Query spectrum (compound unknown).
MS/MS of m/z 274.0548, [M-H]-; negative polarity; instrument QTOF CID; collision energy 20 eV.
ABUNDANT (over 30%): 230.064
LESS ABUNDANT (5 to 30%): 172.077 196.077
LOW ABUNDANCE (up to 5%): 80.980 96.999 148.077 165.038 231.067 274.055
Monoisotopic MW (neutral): 275.0616
Assign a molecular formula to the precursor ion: C14H12NO3S-
Major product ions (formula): 230.064 C13H12NOS-
What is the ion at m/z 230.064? C13H12NOS-
From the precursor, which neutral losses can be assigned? CO2 (carbon dioxide) to 230.064
Molecular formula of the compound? C14H13NO3S
Note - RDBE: 9
Does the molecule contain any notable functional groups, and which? carboxylic acid, amide, benzene ring, thiophene
Inferred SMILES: Cc1ccc(C)c(C(=O)Nc2cc(C(=O)O)cs2)c1
Library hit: 5-(2,5-dimethylbenzamido)thiophene-3-carboxylic acid
